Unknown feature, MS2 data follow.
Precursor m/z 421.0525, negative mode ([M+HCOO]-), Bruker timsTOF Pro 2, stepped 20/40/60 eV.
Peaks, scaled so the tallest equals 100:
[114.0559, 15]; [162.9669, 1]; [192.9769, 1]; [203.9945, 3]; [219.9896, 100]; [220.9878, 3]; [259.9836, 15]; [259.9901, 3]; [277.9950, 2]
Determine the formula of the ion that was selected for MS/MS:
C18H17N2O6S2-
Give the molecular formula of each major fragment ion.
259.9836 C12H6NO2S2-, 219.9896 C10H6NOS2-, 203.9945 C10H6NS2-, 114.0559 C5H8NO2-
Which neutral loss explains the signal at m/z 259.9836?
C6H11NO4
What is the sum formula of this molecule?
C17H16N2O4S2
RDBE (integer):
11
What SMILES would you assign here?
Cc1nc2c(cc(OCC(=O)OCC(=O)NC3CC3)c3ccsc32)s1
